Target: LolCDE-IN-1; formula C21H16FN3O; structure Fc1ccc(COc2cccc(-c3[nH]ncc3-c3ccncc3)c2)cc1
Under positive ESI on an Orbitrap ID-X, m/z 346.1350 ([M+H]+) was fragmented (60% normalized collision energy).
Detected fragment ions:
109.045	6	C7H6F+
183.079	3
194.072	2
208.087	100	C13H10N3+
209.095	36
236.082	33	C14H10N3O+
237.090	19	C14H11N3O+
